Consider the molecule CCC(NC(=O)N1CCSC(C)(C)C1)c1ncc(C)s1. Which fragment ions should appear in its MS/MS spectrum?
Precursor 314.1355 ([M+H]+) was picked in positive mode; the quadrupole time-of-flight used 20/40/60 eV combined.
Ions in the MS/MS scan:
72.0813 22 <C4H10N+>, 73.0109 90 <C3H5S+>, 87.0264 45 <C4H7S+>, 112.0218 114 <C5H6NS+>, 115.0578 29 <C6H11S+>, 132.0844 176 <C6H14NS+>, 140.0532 999 <C7H10NS+>, 142.0495 53, 183.0595 565 <C8H11N2OS+>, 185.0553 28, 314.1349 41 <C14H24N3OS2+>
Collision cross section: 173.8
